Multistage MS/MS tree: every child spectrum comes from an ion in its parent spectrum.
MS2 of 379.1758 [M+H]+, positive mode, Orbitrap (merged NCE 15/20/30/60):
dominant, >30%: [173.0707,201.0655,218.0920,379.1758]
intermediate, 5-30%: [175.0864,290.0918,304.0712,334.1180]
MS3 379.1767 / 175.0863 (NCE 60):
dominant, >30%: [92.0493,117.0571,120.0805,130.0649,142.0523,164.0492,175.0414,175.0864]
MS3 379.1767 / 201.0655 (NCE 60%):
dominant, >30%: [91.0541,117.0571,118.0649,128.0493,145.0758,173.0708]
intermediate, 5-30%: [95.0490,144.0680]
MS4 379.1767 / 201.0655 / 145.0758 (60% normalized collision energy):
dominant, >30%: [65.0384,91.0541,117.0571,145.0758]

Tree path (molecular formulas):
C21H23N4O3+, minus C10H14N2O gives C11H9N2O2+, minus C2O2 gives C9H9N2+
Q: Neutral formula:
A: C21H22N4O3
Q: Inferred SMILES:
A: CCOc1ncc(C)c2c1C(c1ccc(C#N)cc1OC)C(C(N)=O)=C(C)N2
Q: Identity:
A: Finerenone
